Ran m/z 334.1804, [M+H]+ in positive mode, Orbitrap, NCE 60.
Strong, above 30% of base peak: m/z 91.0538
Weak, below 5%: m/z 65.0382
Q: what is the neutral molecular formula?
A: C22H23NO2
Q: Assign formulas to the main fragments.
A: 91.0538 C7H7+
Q: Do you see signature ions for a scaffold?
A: 91.0538 = benzyl/tropylium
Q: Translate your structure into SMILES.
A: CCCCc1c(O)cc(-c2ccccc2)n(Cc2ccccc2)c1=O
